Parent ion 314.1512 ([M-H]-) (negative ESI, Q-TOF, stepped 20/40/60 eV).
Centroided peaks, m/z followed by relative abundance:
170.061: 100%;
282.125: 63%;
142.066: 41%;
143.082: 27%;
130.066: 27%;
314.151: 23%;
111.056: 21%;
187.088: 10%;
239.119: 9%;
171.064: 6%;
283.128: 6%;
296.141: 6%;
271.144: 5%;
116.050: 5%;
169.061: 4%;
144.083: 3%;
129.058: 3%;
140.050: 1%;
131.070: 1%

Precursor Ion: C17H20N3O3-
Fragments: 282.125 C16H16N3O2-; 170.061 C11H8NO-; 142.066 C10H8N-
Formula: C17H21N3O3
Rdbe: 9
Smiles: COC1CC(C(N)=O)N(C(=O)Cn2c(C)cc3ccccc32)C1
